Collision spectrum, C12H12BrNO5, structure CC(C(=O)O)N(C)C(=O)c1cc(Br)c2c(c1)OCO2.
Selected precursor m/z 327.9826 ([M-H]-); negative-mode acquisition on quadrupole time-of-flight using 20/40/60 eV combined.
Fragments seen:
strong (>30%): 327.981 [C12H11BrNO5-] 174.057 [C10H8NO2-] 78.919 [Br-]
medium (5-30%): 253.982 [C10H9BrNO2-] 168.929 [C6H2BrO-] 159.032
weak (<5%): 255.963 [C9H7BrNO3-] 238.957 146.025 [C8H4NO2-] 131.037
Ion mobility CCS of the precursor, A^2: 169.2
